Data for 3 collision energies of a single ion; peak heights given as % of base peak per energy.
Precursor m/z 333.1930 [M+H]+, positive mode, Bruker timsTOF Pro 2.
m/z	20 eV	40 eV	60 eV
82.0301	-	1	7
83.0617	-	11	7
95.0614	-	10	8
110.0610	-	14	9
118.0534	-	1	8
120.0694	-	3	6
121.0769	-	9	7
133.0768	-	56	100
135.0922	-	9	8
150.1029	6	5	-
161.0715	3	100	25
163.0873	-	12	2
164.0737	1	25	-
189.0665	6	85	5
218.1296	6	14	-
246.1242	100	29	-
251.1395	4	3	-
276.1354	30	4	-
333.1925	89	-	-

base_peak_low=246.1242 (C13H16N3O2+); base_peak_high=133.0768 (C8H9N2+)
Which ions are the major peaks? 276.1354 C14H18N3O3+; 246.1242 C13H16N3O2+; 218.1296 C12H16N3O+; 189.0665 C10H9N2O2+; 163.0873 C9H11N2O+; 161.0715 C9H9N2O+; 133.0768 C8H9N2+; 110.0610 C6H8NO+. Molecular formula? C17H24N4O3. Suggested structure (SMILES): Cn1ccnc1C1C(C(=O)N2CCCCO2)CCC(=O)N1C1CC1. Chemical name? (5S,6S)-1-cyclopropyl-6-(1-methyl-1H-imidazol-2-yl)-5-(1,2-oxazinane-2-carbonyl)piperidin-2-one.
